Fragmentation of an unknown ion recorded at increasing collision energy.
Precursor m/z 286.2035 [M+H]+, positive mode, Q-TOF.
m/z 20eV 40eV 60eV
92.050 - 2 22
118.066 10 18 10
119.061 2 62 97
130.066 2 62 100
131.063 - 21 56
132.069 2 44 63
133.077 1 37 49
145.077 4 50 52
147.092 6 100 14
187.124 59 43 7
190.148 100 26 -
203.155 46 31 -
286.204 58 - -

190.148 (C12H18N2+) dominates at low energy and 130.066 (C9H8N+) at high energy.
- Give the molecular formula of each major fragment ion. 203.155 C13H19N2+; 190.148 C12H18N2+; 187.124 C12H15N2+; 147.092 C9H11N2+; 145.077 C9H9N2+; 133.077 C8H9N2+; 132.069 C8H8N2+; 131.063 C8H7N2+
- Formula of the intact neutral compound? C16H23N5
- Predicted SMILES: Cn1nncc1CNc1ccccc1N1CCCCCC1
- Record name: 2-(azepan-1-yl)-N-[(1-methyl-1H-1,2,3-triazol-5-yl)methyl]aniline
